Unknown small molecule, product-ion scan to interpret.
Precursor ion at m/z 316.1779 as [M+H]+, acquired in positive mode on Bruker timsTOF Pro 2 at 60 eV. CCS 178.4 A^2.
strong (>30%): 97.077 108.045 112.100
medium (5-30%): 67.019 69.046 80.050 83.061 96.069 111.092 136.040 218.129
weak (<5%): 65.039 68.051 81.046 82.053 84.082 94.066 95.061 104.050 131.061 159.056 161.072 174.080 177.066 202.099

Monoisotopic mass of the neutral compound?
315.1695
Write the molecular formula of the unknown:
C16H21N5O2
Give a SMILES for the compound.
CCN1CCN(C(=O)c2cc(C)nc(O)c2)CC1c1ncc[nH]1
